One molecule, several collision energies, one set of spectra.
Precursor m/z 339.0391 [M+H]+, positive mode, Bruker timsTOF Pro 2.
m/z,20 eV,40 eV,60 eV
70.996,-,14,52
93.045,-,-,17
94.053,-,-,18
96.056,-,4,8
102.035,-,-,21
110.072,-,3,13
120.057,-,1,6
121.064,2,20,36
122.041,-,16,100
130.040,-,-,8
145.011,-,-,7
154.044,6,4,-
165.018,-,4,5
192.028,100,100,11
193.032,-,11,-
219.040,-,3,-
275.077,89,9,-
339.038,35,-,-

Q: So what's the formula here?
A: C13H11FN4O2S2
Q: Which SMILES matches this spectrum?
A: Cn1ncnc1S(=O)(=O)Cc1csc(-c2ccccc2F)n1
